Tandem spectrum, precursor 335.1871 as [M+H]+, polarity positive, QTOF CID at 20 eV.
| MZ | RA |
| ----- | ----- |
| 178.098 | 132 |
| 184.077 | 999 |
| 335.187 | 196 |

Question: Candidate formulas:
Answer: C17H31FOS2 (-0.6 ppm), C20H22N4O (+1.4 ppm), C20H30S2 (+2.8 ppm); 33 CHNOPSFCl formulas within 10 ppm
Question: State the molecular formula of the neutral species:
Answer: C20H22N4O
Question: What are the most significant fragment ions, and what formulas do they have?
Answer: 184.077 C12H10NO+; 178.098 C9H12N3O+
Question: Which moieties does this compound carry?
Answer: amide; benzene ring; piperidine; pyrazole
Question: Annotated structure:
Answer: O=C(c1cccn1Cc1ccccc1)N1CCCC(n2cccn2)C1
